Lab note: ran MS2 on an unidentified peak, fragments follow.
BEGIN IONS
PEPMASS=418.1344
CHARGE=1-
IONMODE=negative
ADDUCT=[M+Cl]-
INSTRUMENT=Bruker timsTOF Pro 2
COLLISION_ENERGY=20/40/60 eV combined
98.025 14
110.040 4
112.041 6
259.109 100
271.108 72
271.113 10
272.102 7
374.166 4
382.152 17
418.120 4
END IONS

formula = C21H22FN3O3
groups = amide, lactam, benzene ring, aryl fluoride
smiles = Cc1cccc(NC(=O)CNC(=O)C2CC(=O)N(c3ccccc3F)C2)c1C
